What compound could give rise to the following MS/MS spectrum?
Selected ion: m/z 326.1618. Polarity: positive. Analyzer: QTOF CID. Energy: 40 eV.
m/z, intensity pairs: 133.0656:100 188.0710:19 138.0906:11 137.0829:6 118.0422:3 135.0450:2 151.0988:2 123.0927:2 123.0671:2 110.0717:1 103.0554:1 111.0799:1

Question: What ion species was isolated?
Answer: [M+H]+
Question: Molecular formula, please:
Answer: C17H19N5O2
Question: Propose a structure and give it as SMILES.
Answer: COc1ccc(-c2cnc(CN3CCn4c(C)nnc4C3)o2)cc1
